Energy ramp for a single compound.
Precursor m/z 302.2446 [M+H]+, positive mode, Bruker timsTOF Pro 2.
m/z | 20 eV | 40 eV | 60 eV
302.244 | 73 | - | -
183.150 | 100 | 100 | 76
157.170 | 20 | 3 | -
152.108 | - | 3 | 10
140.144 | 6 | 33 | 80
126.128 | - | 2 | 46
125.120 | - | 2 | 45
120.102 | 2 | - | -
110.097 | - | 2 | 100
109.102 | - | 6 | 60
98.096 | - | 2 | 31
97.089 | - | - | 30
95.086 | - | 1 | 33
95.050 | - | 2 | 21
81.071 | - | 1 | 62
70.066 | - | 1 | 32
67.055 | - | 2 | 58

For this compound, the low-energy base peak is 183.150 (C10H19N2O+) and the high-energy base peak is 110.097 (C7H12N+).
What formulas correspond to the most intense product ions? 183.150 C10H19N2O+; 157.170 C9H21N2+; 140.144 C9H18N+; 126.128 C8H16N+; 125.120 C8H15N+; 110.097 C7H12N+; 109.102 C8H13+; 98.096 C6H12N+. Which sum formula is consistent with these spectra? C15H31N3O3. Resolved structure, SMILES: N1(C)CCCC(C)(C)C1CNC(=O)NC(CO)CCOC. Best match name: 3-(1-hydroxy-4-methoxybutan-2-yl)-1-[(1,3,3-trimethylpiperidin-2-yl)methyl]urea.
